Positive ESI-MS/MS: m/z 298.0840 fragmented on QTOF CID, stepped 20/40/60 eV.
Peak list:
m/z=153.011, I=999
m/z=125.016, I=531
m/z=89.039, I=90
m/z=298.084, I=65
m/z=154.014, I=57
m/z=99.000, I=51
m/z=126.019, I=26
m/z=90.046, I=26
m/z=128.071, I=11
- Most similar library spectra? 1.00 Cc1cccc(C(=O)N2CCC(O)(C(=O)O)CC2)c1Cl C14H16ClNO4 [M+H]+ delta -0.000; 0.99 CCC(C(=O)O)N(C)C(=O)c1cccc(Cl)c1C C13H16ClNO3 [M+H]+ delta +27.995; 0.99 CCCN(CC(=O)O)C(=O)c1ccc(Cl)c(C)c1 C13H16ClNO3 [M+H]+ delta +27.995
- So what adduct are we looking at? [M+H]+
- Possible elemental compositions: C14H16ClNO4 (-0.2 ppm), C11H17ClFNO5 (-4.1 ppm), C10H17F2N3OS2 (-4.7 ppm), C8H16F4NO4P (+4.8 ppm), C12H12F5NO2 (-7.1 ppm); 42 CHNOPSFCl formulas within 10 ppm
- From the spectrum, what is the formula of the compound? C14H16ClNO4
- Which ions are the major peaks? 153.011 C8H6ClO+, 125.016 C7H6Cl+, 89.039 C7H5+
- What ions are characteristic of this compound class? 125.016 = chlorobenzyl
- What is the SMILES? Cc1c(Cl)cccc1C(=O)N1CCOC(CC(=O)O)C1
- Identify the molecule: 2-[4-(3-chloro-2-methylbenzoyl)morpholin-2-yl]acetic acid
